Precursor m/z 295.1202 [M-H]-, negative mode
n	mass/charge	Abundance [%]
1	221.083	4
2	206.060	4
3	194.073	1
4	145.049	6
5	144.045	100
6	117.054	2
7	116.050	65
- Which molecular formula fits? C16H16N4O2
- Detected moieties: amide, benzene ring, pyridine, pyrazole
- Candidate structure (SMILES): Cc1cc(NC(=O)COc2cnc3ccccc3c2)n(C)n1
- Compound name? N-(1,3-dimethyl-1H-pyrazol-5-yl)-2-(quinolin-3-yloxy)acetamide
- Instrument: Bruker timsTOF Pro 2
- Which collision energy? 60 eV
- CCS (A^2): 193.8
